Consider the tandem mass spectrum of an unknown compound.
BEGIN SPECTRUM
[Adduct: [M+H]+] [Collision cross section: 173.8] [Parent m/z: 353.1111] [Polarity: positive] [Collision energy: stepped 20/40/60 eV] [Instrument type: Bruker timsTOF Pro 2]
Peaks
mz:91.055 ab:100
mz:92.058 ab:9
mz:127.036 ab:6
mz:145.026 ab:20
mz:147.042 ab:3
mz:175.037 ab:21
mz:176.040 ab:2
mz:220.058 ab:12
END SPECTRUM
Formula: C17H15F3N2O3. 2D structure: O=C(COc1cccc(C(F)(F)F)c1)NC(=O)NCc1ccccc1.
